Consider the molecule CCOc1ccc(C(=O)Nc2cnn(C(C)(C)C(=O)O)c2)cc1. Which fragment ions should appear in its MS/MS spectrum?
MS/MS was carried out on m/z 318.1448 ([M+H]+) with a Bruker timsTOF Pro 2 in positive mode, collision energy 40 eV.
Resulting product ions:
m/z = 93.0336 | h = 5 | ion = C6H5O+
m/z = 121.0290 | h = 70 | ion = C7H5O2+
m/z = 149.0603 | h = 100 | ion = C9H9O2+
m/z = 215.0823 | h = 3 | ion = C12H11N2O2+
m/z = 232.1079 | h = 7 | ion = C12H14N3O2+
m/z = 272.1401 | h = 6 | ion = C15H18N3O2+
Ion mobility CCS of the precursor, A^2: 184.2
